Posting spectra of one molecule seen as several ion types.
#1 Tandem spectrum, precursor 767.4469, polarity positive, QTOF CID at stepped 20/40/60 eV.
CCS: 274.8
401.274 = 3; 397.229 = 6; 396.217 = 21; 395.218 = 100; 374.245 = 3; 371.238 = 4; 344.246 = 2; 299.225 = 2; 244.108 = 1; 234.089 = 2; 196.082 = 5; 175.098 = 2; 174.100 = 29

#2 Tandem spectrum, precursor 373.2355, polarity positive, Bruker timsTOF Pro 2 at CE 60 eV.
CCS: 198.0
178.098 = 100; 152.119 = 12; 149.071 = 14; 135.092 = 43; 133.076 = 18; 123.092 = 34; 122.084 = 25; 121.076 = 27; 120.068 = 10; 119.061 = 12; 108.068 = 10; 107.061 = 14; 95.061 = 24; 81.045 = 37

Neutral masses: 372.2288 from 767.4469 as [2M+Na]+; 372.2282 from 373.2355 as [M+H]+.
Question: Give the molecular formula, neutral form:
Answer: C19H28N6O2
Question: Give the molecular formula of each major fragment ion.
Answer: from the [M+H]+ precursor, 178.098 C9H12N3O+; 135.092 C8H11N2+; 123.092 C7H11N2+; 121.076 C7H9N2+; 81.045 C4H5N2+
Question: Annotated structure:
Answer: n1oc(C(C)NC(=O)N2CCCC(c3ncc[nH]3)C2)nc1C1CCCCC1
